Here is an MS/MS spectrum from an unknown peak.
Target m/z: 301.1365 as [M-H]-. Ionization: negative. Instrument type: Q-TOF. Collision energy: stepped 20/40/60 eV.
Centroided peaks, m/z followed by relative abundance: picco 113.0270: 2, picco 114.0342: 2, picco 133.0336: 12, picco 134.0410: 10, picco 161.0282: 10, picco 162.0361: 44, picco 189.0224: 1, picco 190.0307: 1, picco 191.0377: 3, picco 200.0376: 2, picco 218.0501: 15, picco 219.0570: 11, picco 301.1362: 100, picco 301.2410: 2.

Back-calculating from [M-H]-, 301.1365 + 1.0073 yields a neutral mass of 302.1438 Da.
Mass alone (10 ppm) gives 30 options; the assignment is C17H19FN2O2, error +2.4 ppm, RDBE 9.
Top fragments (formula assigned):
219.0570 C11H8FN2O2-, loss of C6H10
218.0501 C11H7FN2O2-, loss of C6H11
162.0361 C9H5FNO-, loss of C8H13NO
161.0282 C9H4FNO-, loss of C8H14NO
134.0410 C8H5FN-, loss of C9H13NO2
133.0336 C8H4FN-, loss of C9H14NO2
Annotation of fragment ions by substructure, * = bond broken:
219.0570 *N(C)C(=O)c1cc2cc(F)ccc2nc1O
218.0501 *N(C)C(=O)c1cc2cc(F)ccc2nc1O
162.0361 *c1cc2cc(F)ccc2nc1O
161.0282 *c1cc2cc(F)ccc2nc1O
The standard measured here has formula C17H19FN2O2 and structure CN(C(=O)c1cc2cc(F)ccc2nc1O)C1(C)CCCC1.
